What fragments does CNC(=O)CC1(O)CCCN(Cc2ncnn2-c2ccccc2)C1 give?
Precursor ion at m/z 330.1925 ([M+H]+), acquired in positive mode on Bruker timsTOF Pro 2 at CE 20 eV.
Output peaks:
strong (>30%): 185.129 [C9H17N2O2+] 330.193 [C17H24N5O2+]
medium (5-30%): 167.119 [C9H15N2O+] 312.183 [C17H22N5O+]
weak (<5%): 142.087 [C7H12NO2+]
CCS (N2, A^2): 178.3
